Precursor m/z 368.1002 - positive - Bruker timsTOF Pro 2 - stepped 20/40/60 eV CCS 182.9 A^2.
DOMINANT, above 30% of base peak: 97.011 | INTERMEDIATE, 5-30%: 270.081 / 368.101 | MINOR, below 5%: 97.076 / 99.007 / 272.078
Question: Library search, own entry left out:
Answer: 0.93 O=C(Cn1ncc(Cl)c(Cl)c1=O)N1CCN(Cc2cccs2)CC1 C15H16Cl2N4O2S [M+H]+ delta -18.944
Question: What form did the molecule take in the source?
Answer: [M+H]+
Question: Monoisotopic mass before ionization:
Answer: 367.0921
Question: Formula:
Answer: C17H19ClFN3OS
Question: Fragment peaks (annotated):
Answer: 270.081 C12H14ClFN3O+; 97.076 C5H9N2+; 97.011 C5H5S+
Question: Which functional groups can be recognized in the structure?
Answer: amide, tertiary amine, benzene ring, piperazine, thiophene, aryl fluoride, aryl chloride
Question: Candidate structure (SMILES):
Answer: c1(F)ccc(NC(=O)CN2CCN(Cc3cccs3)CC2)c(Cl)c1
